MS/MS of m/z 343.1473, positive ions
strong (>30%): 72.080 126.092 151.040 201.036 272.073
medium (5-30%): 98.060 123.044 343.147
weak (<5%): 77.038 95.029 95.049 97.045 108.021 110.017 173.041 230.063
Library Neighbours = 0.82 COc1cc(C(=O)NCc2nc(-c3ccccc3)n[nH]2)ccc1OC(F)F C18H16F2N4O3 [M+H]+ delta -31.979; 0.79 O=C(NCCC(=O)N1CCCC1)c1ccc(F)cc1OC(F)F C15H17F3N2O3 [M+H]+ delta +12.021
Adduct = [M+H]+
Formula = C16H20F2N2O4
Precursor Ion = C16H21F2N2O4+
Rdbe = 7
Name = 4-(difluoromethoxy)-3-methoxy-N-[3-oxo-3-(pyrrolidin-1-yl)propyl]benzamide
Smiles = c1c(C(=O)NCCC(=O)N2CCCC2)ccc(OC(F)F)c1OC
Instrument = Bruker timsTOF Pro 2
Collision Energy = 20/40/60 eV combined
Ccs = 184.8
